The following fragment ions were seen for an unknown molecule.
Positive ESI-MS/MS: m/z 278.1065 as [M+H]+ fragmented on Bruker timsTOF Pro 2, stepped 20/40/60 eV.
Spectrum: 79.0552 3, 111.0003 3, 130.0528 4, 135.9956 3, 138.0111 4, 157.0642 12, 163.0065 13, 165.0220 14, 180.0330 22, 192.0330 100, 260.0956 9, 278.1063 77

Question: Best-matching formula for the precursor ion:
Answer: C14H17ClN3O+
Question: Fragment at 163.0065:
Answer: C8H4ClN2+
Question: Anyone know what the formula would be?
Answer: C14H16ClN3O
Question: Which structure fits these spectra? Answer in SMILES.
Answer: OCC1(CCNc2ncnc3cc(Cl)ccc23)CC1
